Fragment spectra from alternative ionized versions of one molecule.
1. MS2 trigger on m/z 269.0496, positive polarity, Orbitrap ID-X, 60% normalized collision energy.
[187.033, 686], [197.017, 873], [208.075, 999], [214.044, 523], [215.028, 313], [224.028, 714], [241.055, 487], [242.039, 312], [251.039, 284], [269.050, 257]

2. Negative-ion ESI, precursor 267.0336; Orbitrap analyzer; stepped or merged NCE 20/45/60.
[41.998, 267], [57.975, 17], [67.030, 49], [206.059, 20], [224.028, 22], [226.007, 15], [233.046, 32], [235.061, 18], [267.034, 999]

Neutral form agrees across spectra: 268.0423 from 269.0496 as [M+H]+, 268.0409 from 267.0336 as [M-H]-.
- Proposed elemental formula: C13H8N4OS
- Which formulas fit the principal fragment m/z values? from the [M-H]- precursor, 67.030 C3H3N2-, 41.998 CNO-
- Proposed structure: [nH]1cncc1C=C1C(=O)Nc2ccc3ncsc3c21
